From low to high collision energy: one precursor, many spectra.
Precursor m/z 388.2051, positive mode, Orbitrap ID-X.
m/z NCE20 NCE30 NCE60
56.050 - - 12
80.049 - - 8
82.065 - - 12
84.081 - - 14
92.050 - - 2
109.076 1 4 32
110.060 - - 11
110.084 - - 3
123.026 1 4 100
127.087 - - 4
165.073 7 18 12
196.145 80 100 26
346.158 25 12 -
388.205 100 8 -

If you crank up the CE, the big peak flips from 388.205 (C21H30N3O2S+) to 123.026 (C7H7S+).
What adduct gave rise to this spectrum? [M+H]+
Note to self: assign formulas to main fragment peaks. 346.158 C18H24N3O2S+; 196.145 C10H18N3O+; 165.073 C10H13S+; 123.026 C7H7S+; 110.060 C6H8NO+; 109.076 C6H9N2+; 84.081 C5H10N+; 82.065 C5H8N+
MolecularFormula: C21H29N3O2S
Elucidated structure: CC(C)Sc1ccc(CC(=O)N2CCC(c3nnc(C(C)C)o3)CC2)cc1
